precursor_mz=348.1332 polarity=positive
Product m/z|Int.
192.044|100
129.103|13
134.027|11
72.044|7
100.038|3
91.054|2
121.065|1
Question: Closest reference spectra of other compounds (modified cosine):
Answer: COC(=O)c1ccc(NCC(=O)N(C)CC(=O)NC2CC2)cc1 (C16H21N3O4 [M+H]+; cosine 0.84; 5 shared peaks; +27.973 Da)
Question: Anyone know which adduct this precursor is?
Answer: [M+H]+
Question: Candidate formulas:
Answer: C14H18N7O2P (-0.1 ppm), C15H17F4N3O2 (+0.7 ppm), C13H14FN9O2 (+1.4 ppm), C13H22FN5OS2 (+2.7 ppm); 73 CHNOPSFCl formulas within 10 ppm
Question: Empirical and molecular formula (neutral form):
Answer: C15H17F4N3O2
Question: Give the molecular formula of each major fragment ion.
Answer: 129.103 C6H13N2O+, 100.038 C4H6NO2+, 72.044 C3H6NO+
Question: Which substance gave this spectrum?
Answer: N-[(cyclopropylcarbamoyl)methyl]-2-{[4-fluoro-3-(trifluoromethyl)phenyl]amino}-N-methylacetamide
Question: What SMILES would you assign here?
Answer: CN(CC(=O)NC1CC1)C(=O)CNc1ccc(F)c(C(F)(F)F)c1
Question: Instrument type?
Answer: Bruker timsTOF Pro 2
Question: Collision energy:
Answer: 40 eV
Question: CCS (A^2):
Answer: 177.4
